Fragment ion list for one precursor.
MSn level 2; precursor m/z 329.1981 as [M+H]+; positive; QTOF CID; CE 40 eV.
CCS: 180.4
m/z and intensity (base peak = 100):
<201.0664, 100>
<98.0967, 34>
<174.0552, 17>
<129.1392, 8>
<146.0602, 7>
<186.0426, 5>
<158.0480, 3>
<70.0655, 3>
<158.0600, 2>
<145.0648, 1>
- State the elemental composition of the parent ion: C18H25N4O2+
- Major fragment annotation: 201.0664 C11H9N2O2+; 129.1392 C7H17N2+; 98.0967 C6H12N+
- What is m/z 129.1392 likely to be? C7H17N2+
- Which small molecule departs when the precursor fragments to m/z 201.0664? C7H16N2
- Formula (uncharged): C18H24N4O2
- Total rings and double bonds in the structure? 9
- Which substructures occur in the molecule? amide; methoxy; tertiary amine; benzene ring; piperidine; pyrazole
- Molecular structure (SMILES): COc1ccc(-c2n[nH]cc2C(=O)N(C)C2CCN(C)CC2)cc1
- Which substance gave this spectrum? 3-(4-methoxyphenyl)-N-methyl-N-(1-methylpiperidin-4-yl)-1H-pyrazole-4-carboxamide
